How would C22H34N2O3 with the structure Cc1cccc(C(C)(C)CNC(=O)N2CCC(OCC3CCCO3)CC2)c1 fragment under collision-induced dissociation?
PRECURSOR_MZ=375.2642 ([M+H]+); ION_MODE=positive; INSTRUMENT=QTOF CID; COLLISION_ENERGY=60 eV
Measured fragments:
strong (>30%): 84.082 [C5H10N+] 105.071 [C8H9+]
medium (5-30%): 77.040 [C6H5+] 82.066 [C5H8N+] 91.055 [C7H7+] 103.055 [C8H7+]
weak (<5%): 79.056 [C6H7+] 85.065 [C5H9O+] 110.061 [C6H8NO+] 112.076 [C6H10NO+] 119.086 [C9H11+] 145.101 [C11H13+]
CCS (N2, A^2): 191.1
